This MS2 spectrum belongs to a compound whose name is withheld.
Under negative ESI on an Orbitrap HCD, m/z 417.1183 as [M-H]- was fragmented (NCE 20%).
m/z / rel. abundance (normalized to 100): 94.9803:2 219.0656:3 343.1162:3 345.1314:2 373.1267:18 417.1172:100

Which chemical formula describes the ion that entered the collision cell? C21H21O9-
Losses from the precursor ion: CO2 (carbon dioxide) to 373.1267
Chemical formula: C21H22O9
Rings/DBs: 11
Output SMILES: COc1cc(C2c3cc4c(c(O)c3CC(CO)C2C(=O)O)OCO4)cc(OC)c1O
